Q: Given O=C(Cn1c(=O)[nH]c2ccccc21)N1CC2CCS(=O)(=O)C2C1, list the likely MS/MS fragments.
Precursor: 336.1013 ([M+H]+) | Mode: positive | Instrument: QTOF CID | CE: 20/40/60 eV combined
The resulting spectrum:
> 30 %: 147.0562 119.0613
5–30 %: 162.0591 175.0512 336.1018
≤ 5 %: 92.0502
